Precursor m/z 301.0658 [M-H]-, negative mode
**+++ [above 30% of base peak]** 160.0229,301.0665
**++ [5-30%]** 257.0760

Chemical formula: C15H14N2O3S. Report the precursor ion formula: C15H13N2O3S-. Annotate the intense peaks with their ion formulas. 257.0760 C14H13N2OS-, 160.0229 C9H6NS-. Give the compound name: 1-(3-phenyl-1,2-thiazole-5-carbonyl)pyrrolidine-3-carboxylic acid. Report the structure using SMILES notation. O=C(O)C1CCN(C(=O)c2cc(-c3ccccc3)ns2)C1. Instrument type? Bruker timsTOF Pro 2. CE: 20 eV. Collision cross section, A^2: 172.8.
